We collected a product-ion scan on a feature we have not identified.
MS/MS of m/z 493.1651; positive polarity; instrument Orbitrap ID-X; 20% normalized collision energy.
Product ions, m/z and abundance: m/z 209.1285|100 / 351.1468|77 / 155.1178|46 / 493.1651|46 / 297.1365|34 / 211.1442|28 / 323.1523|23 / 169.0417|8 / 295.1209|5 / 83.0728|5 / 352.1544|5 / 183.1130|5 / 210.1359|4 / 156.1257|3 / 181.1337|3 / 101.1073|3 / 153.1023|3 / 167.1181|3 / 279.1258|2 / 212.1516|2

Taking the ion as [M+H]+, the neutral mass is 493.1651 - 1.0073 = 492.1578 Da.
Mass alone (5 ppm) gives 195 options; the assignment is C25H30Cl2N2O4, error -0.9 ppm, RDBE 11.
My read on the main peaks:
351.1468 C18H24ClN2O3+, loss of C7H7ClO
323.1523 C17H24ClN2O2+, loss of C8H7ClO2
297.1365 C15H22ClN2O2+, loss of C10H9ClO2
295.1209 C15H20ClN2O2+, loss of C10H11ClO2
211.1442 C11H19N2O2+, loss of C14H12Cl2O2
209.1285 C11H17N2O2+, loss of C14H14Cl2O2
169.0417 C9H10ClO+, loss of C16H21ClN2O3
155.1178 C8H15N2O+, loss of C17H16Cl2O3
83.0728 C5H9N+, loss of C20H22Cl2NO4
Annotated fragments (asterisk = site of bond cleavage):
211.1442 *C(C)C(=O)N1CCCN(C(=O)C(*)C)CC1
209.1285 *C(C)C(=O)N1CCCN(C(=O)C(*)C)CC1
The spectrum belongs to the C25H30Cl2N2O4 compound Cc1cc(Cl)ccc1OC(C)C(=O)N1CCCN(C(=O)C(C)Oc2ccc(Cl)cc2C)CC1.
